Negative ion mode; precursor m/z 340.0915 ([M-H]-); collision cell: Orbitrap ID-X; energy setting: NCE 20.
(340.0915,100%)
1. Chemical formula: C15H14F3N3O3
2. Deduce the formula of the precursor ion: C15H13F3N3O3-
